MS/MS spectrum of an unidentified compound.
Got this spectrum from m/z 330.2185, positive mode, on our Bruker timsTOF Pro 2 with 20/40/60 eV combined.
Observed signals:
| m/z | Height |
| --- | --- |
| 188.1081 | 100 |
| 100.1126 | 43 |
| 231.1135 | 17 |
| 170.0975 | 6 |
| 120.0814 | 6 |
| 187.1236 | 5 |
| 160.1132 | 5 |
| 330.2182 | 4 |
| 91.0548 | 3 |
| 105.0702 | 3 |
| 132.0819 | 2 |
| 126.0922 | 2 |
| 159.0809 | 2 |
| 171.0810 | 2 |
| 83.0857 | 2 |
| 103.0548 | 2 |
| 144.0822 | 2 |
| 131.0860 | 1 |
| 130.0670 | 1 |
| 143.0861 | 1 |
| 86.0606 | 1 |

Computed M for [M+H]+: 330.2185 - 1.0073 = 329.2112
Only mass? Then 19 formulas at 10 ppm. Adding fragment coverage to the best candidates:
C10H29FN7O2P +2.4 ppm, 81%
C19H27N3O2 +2.7 ppm, 99%
C9H25F2N9O2 +3.9 ppm, 90%
C14H28ClN7 +5.3 ppm, 86%
The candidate C19H27N3O2 wins on explained fragment intensity; error +2.7 ppm, RDBE 8.
Sub-formulas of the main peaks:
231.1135 C13H15N2O2+, loss of C6H13N
188.1081 C12H14NO+, loss of C7H14N2O
170.0975 C12H12N+, loss of C7H16N2O2
120.0814 C8H10N+, loss of C11H18N2O2
100.1126 C6H14N+, loss of C13H14N2O2
So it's CC1CCCN(C(=O)NC(CN2CCCC2=O)c2ccccc2)C1, which fits C19H27N3O2.
